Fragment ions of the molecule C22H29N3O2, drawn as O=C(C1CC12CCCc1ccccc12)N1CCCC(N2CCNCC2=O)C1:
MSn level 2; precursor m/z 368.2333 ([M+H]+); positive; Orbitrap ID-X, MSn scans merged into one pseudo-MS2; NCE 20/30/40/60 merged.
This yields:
Peak m/z;height;Annotation
55.0542;0.06;C4H7+
56.0495;0.23;C3H6N+
67.0542;0.02;C5H7+
84.0808;0.78;C5H10N+
128.0620;0.07;C10H8+
129.0698;0.10;C10H9+
135.0916;0.06;C8H11N2+
141.0699;0.03;C11H9+
143.0856;0.06;C11H11+
157.0648;0.29;C11H9O+
157.1011;0.06;C12H13+
165.0700;0.02;C13H9+
167.0856;0.08;C13H11+
184.1445;1.00;C9H18N3O+
185.0961;0.26;C13H13O+
290.2228;0.05;
368.2324;0.36;C22H30N3O2+
